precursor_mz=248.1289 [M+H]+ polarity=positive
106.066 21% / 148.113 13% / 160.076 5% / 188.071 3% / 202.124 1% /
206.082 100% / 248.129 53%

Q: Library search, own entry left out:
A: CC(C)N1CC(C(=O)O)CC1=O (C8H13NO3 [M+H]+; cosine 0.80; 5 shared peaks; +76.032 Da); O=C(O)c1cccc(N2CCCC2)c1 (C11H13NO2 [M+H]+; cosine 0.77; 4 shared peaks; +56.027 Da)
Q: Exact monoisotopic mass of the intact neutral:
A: 247.1208
Q: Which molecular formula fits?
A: C14H17NO3
Q: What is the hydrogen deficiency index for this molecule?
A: 7
Q: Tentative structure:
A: CC(C)c1ccc(N2CC(C(=O)O)CC2=O)cc1
Q: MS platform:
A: Bruker timsTOF Pro 2
Q: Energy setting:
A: 20 eV
Q: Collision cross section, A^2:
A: 160.3
